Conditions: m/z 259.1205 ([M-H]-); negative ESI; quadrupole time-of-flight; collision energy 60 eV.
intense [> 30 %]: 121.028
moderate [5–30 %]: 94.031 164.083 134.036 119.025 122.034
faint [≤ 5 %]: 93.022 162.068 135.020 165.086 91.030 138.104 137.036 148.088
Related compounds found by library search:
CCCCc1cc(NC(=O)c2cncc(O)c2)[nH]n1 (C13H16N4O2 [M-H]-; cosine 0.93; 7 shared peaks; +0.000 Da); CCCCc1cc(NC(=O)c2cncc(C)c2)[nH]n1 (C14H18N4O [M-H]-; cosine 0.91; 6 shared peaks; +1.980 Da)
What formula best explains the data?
C13H16N4O2
Main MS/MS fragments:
164.083 C8H10N3O-; 134.036 C6H4N3O-; 119.025 C6H3N2O-; 94.031 C5H4NO-
SMILES:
CCCCc1cc(NC(=O)c2ccc(O)nc2)[nH]n1
